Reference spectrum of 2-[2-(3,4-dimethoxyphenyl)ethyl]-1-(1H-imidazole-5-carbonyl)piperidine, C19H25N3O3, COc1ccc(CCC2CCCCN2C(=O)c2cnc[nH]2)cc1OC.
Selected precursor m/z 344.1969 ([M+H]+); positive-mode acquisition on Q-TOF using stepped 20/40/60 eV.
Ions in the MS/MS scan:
95.0244:57[C4H3N2O+] 107.0494:10[C7H7O+] 151.0757:70[C9H11O2+] 177.0912:10[C11H13O2+] 191.1070:10[C12H15O2+] 233.1539:11[C15H21O2+] 250.1804:27[C15H24NO2+] 344.1973:100[C19H26N3O3+]
CCS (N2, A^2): 176.8
